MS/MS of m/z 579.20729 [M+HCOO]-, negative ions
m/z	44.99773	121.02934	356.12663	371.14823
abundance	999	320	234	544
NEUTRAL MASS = 534.2101
CANDIDATE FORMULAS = C25H30N10S2 (-1.0 ppm), C27H34O11 (-1.9 ppm), C27H38Cl2F2O4 (-4.6 ppm); 215 CHNOPSFCl formulas within 5 ppm
FORMULA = C27H34O11
FRAGMENTS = 371.14823 C21H23O6-; 356.12663 C20H20O6-; 121.02934 C7H5O2-; 44.99773 CHO2-
CLASS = Lignans, neolignans and related compounds / Lignan glycosides
NP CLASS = Shikimates and Phenylpropanoids; Lignans; Furofuranoid lignans
GROUPS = alcohol, methoxy, glycoside, benzene ring
SMILES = COc1ccc(C2OCC3C(c4ccc(OC5OC(CO)C(O)C(O)C5O)c(OC)c4)OCC23)cc1OC
NAME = Phillyrin
REPORTED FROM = Forsythia suspensa, Phillyrea latifolia and 9 more
INSTRUMENT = Orbitrap ID-X
COLLISION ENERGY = stepped or merged NCE 15/20/60
